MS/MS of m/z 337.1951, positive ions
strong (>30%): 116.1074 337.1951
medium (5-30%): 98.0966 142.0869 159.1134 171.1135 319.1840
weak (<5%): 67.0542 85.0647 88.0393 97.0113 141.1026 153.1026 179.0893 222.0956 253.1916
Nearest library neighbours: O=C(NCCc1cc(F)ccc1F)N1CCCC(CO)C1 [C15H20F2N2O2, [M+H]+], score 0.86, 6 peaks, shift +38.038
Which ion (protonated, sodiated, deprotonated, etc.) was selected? [M+H]+
Neutral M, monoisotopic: 336.1871
Neutral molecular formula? C18H28N2O2S
Equivalents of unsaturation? 6
Structure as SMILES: CN(CC1CC(O)C1)C(=O)NCC1(c2cccs2)CCCCC1
MS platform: Bruker timsTOF Pro 2
CE: 20 eV
Collision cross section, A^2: 178.9
